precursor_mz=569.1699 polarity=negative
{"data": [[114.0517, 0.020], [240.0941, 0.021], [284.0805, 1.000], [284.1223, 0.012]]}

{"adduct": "[2M-H]-", "formula": "C12H16ClN3O3", "fragments": "284.0805 C12H15ClN3O3-", "rdbe": "6", "instrument": "Bruker timsTOF Pro 2", "collision_energy": "20 eV", "ccs": "236.2"}
